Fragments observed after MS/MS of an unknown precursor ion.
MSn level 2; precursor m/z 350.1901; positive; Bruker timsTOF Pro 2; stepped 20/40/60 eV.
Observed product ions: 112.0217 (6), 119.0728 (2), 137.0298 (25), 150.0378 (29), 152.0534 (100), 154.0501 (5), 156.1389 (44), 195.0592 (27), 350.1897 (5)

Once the [M+H]+ adduct is accounted for, M = 350.1901 - 1.0073 = 349.1828 Da.
Q: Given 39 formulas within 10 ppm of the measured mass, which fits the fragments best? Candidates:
C18H27N3O2S +1.2 ppm, 98%
C10H23N9O5 +1.7 ppm, 87%
C15H28FN3O3S -2.1 ppm, 77%
C11H24FN9OS +5.6 ppm, 100%
Parsimony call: C18H27N3O2S (+1.2 ppm, RDBE 7) beats C11H24FN9OS, which covers the fragments equally but needs more heteroatom kinds.
Fragment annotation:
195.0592 C9H11N2OS+, loss of C9H17NO
156.1389 C9H18NO+, loss of C9H10N2OS
152.0534 C8H10NS+, loss of C10H18N2O2
150.0378 C8H8NS+, loss of C10H20N2O2
137.0298 C7H7NS+, loss of C11H21N2O2
Each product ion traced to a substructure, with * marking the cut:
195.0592 *C(=O)NC(c1ncc(C)s1)C1CC1
156.1389 *N1CCC(C2CCCO2)CC1
152.0534 *C(c1ncc(C)s1)C1CC1
150.0378 *C(c1ncc(C)s1)C1CC1
Spectrum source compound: Cc1cnc(C(NC(=O)N2CCC(C3CCCO3)CC2)C2CC2)s1, C18H27N3O2S.
